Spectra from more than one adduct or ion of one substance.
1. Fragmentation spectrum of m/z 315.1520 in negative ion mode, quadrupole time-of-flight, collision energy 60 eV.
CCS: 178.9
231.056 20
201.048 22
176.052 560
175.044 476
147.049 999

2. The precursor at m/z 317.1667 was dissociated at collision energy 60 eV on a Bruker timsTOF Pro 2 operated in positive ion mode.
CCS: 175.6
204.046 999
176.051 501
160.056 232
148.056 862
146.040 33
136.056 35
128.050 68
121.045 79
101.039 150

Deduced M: 316.1593 from 315.1520 as [M-H]-, 316.1594 from 317.1667 as [M+H]+.
Formula	C18H21FN2O2
Fragments	from the [M-H]- precursor, 176.052 C10H7FNO-, 175.044 C10H6FNO-, 147.049 C9H6FN-
Smiles	Cc1cc(F)cc2c(=O)c(C(=O)N3CC(C)(C)C3(C)C)c[nH]c12
Name	6-fluoro-8-methyl-3-(2,2,3,3-tetramethylazetidine-1-carbonyl)-1,4-dihydroquinolin-4-one
